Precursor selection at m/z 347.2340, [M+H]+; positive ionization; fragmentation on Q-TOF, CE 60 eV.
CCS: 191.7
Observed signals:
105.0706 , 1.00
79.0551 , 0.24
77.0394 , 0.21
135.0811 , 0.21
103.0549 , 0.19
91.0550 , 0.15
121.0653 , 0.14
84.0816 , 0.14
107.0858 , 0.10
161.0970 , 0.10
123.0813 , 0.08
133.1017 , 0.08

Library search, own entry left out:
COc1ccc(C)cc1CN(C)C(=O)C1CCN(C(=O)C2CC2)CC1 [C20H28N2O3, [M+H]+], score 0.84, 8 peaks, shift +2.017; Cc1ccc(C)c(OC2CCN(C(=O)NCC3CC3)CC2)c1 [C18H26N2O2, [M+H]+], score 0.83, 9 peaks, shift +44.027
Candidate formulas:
C20H30N2O3 (+3.1 ppm), C10H28F2N8O3 (+4.3 ppm), C15H31ClN6O (+5.6 ppm); 19 CHNOPSFCl formulas within 10 ppm
Determine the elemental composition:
C20H30N2O3
Which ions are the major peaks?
135.0811 C9H11O+, 121.0653 C8H9O+, 105.0706 C8H9+, 103.0549 C8H7+, 91.0550 C7H7+, 84.0816 C5H10N+, 79.0551 C6H7+, 77.0394 C6H5+
Assign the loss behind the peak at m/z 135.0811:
C11H20N2O2
Diagnostic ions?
84.0816 = tetrahydropyridinium (piperidine type); 77.0394 = phenyl
Give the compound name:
4-(2,5-dimethylphenoxy)-N-[(oxan-3-yl)methyl]piperidine-1-carboxamide
Structure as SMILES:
Cc1ccc(C)c(OC2CCN(C(=O)NCC3CCCOC3)CC2)c1
